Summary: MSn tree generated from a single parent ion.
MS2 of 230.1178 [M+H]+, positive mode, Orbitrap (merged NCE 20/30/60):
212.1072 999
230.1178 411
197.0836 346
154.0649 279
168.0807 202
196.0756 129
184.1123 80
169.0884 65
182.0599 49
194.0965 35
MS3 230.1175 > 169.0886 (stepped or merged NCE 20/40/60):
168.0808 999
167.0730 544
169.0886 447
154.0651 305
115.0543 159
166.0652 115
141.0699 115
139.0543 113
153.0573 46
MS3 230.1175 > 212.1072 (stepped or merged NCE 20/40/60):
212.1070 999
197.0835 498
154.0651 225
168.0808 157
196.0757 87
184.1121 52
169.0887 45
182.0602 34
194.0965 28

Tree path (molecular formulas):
C14H16NO2+ -(C2H5O2)-> C12H11N+
C14H16NO2+ -(H2O)-> C14H14NO+
Top-ranked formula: C14H15NO2
Which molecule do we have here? 2-(2,5-dimethyl-1H-pyrrol-1-yl)-5-methylbenzoic acid
Annotation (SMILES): Cc1ccc(-n2c(C)ccc2C)c(C(=O)O)c1
